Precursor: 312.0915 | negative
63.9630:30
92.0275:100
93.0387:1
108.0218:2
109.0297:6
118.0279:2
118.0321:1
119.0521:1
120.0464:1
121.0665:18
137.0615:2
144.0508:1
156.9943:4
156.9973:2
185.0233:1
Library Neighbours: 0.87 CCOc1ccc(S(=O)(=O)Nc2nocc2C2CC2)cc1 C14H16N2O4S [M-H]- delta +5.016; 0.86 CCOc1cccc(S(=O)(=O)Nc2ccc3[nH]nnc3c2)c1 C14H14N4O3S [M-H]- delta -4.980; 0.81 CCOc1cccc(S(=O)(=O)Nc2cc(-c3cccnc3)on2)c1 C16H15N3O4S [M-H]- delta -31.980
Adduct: [M-H]-
Formula: C14H19NO5S
Fragments: 121.0665 C8H9O-, 109.0297 C6H5O2-, 92.0275 C6H4O-, 63.9630 O2S-
Smiles: CCOc1cccc(S(=O)(=O)N(CC)C2(C(=O)O)CC2)c1
Instrument: Bruker timsTOF Pro 2
Collision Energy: 60 eV
Ccs: 167.1
